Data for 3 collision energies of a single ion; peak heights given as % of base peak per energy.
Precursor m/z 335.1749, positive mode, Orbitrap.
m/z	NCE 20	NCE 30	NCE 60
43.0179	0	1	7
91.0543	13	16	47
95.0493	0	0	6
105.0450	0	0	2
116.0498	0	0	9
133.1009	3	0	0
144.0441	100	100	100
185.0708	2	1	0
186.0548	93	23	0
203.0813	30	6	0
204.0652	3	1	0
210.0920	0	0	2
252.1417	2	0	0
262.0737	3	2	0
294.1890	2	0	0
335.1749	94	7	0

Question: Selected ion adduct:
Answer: [M+H]+
Question: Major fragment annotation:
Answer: 203.0813 C11H11N2O2+, 186.0548 C11H8NO2+, 144.0441 C9H6NO+, 91.0543 C7H7+
Question: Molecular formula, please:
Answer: C21H22N2O2
Question: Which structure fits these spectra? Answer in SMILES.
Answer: Cc1onc(-c2ccccc2)c1C(=O)NC(C)CCc1ccccc1
Question: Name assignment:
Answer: 5-methyl-3-phenyl-N-(4-phenylbutan-2-yl)-1,2-oxazole-4-carboxamide
